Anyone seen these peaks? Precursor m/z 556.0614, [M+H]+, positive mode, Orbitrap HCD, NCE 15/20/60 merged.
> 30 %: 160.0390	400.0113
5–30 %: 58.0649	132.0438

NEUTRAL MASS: 555.0551
CANDIDATE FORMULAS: C29H18NO7PS (-0.1 ppm), C22H17Cl2F6N3O3 (-1.8 ppm), C21H18ClN3O13 (+2.4 ppm), C16H22F4N3O8PS2 (+3.5 ppm); 359 CHNOPSFCl formulas within 5 ppm
FORMULA: C22H17Cl2F6N3O3
RDBE: 12
CLASS: Benzene and substituted derivatives / Benzoic acids and derivatives
GROUPS: amide; benzene ring; trifluoromethyl; aryl chloride
SMILES: Cc1cc(C2=NOC(c3cc(Cl)cc(Cl)c3)(C(F)(F)F)C2)ccc1C(=O)NCC(=O)NCC(F)(F)F
NAME: Fluralaner
